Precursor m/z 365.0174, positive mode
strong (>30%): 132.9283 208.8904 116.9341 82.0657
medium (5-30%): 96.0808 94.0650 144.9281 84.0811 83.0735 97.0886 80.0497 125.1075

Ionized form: [M+H]+. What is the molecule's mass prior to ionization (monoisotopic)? 364.0092. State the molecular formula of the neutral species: C12H17BrN2O4S. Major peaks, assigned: 208.8904 C4H2BrO3S+; 116.9341 C3H2Br+; 96.0808 C6H10N+; 94.0650 C6H8N+; 82.0657 C5H8N+. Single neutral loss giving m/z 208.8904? C8H16N2O. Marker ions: 84.0811 = tetrahydropyridinium (piperidine type). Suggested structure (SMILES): CN1CCC2OCCN(S(=O)(=O)c3ccc(Br)o3)C2C1. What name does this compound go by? 4-[(5-bromofuran-2-yl)sulfonyl]-6-methyl-octahydro-2H-pyrido[4,3-b][1,4]oxazine. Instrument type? Bruker timsTOF Pro 2. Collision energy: 60 eV. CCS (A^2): 173.8.
